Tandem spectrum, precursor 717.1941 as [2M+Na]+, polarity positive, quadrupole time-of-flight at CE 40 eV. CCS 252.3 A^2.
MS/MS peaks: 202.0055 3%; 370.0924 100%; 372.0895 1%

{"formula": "C13H16F3N5OS"}
